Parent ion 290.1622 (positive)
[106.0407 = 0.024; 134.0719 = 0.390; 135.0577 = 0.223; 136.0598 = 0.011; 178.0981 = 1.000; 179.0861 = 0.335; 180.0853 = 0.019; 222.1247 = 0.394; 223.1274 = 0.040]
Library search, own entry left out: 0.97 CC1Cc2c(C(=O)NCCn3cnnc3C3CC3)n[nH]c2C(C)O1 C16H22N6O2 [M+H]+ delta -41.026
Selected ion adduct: [M+H]+
Candidate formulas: C9H22F3N5S (+0.4 ppm), C13H24ClN3O2 (-2.7 ppm), C14H19N5O2 (+3.6 ppm), C11H23ClF3N3 (+5.8 ppm), C13H23NO6 (+8.3 ppm); 14 CHNOPSFCl formulas within 10 ppm
So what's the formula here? C14H19N5O2
What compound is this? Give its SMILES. CC1Cc2c(C(=O)NCCn3ccnc3)n[nH]c2C(C)O1
Which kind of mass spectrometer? Bruker timsTOF Pro 2
Which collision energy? 40 eV
CCS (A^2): 174.3
